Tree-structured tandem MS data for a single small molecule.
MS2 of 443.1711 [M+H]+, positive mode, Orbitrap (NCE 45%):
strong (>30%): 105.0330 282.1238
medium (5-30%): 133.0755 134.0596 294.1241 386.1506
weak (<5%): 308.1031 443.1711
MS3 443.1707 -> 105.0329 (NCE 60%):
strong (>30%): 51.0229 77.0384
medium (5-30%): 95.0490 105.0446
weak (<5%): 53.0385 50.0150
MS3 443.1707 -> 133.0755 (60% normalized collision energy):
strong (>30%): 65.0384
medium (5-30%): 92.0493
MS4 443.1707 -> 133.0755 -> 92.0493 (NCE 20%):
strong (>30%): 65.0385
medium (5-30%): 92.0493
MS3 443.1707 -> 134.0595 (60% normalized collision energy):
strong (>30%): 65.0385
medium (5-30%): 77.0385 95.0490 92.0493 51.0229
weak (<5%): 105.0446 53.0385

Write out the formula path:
C25H23N4O4+ -(C18H18N4O3)-> C7H5O+
C25H23N4O4+ -(C17H14N2O4)-> C8H9N2+ -(C2H3N)-> C6H6N+
C25H23N4O4+ -(C17H15N3O3)-> C8H8NO+
formula: C25H22N4O4
smiles: c1(NC(=O)CNC(=O)c2ccccc2)ccc2nc(C)n(-c3ccc(OC)cc3)c(=O)c2c1
